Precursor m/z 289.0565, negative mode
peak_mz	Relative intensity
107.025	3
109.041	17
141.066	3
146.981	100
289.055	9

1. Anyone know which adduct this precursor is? [M-H]-
2. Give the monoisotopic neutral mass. 290.0634
3. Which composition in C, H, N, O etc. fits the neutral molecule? C12H13ClF2N2O2
4. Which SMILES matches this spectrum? COC1CNCC1NC(=O)c1cc(F)c(F)cc1Cl
5. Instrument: Bruker timsTOF Pro 2
6. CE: stepped 20/40 eV
7. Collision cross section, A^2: 159.4
